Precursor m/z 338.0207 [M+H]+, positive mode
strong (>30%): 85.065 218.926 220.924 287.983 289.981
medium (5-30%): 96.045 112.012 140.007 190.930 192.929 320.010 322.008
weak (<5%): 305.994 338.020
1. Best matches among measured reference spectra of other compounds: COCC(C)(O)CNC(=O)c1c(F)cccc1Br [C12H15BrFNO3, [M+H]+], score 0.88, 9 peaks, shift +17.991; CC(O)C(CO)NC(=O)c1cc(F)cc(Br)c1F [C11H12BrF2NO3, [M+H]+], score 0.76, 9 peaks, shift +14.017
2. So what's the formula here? C12H14BrF2NO3
3. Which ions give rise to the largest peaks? 287.983 C11H9BrF2NO+; 218.926 C7H2BrF2O+; 140.007 C7H2F2O+; 112.012 C6H2F2+; 85.065 C5H9O+
4. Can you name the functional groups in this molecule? amide, alcohol, methoxy, benzene ring, aryl fluoride, aryl bromide
5. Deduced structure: COCC(C)(O)CNC(=O)c1c(F)cc(Br)cc1F
6. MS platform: Bruker timsTOF Pro 2
7. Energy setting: 20/40/60 eV combined
8. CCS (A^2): 161.2
